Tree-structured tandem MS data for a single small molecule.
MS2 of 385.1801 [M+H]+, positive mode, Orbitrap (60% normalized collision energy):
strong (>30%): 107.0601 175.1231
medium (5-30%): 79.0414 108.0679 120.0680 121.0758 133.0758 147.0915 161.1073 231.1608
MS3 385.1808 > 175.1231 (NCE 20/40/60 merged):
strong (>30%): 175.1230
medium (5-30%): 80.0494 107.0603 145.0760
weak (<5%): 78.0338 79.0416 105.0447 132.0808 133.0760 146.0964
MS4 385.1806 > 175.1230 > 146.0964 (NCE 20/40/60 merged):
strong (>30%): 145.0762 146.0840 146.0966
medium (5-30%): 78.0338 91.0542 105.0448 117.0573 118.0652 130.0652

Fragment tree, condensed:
C19H25N6OS+ -(C8H10N4OS)-> C11H15N2+ -(CH3N)-> C10H12N+
formula	C19H24N6OS
smiles	CCc1cc(=O)n2nc(N(C)CC3CCN(c4ccncc4)CC3)sc2n1
